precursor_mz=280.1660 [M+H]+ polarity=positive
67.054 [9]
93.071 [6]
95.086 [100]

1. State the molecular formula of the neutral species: C14H21N3O3
2. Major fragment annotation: 95.086 C7H11+, 93.071 C7H9+, 67.054 C5H7+
3. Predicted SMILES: COCCC1(C(=O)Nc2nccn(C)c2=O)CCCC1
4. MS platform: Bruker timsTOF Pro 2
5. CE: 40 eV
6. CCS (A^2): 163.1
